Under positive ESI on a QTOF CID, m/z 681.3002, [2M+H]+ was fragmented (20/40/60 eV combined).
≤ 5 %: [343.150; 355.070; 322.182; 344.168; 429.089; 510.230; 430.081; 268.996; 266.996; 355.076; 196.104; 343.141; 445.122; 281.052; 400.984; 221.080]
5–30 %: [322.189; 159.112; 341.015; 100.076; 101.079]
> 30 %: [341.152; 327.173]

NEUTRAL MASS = 340.1457
FORMULA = C16H24N2O4S
DIAGNOSTIC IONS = 100.076 = methylene-morpholinium
SMILES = CC(=O)NCC1CN(C(C)c2ccc(S(C)(=O)=O)cc2)CCO1
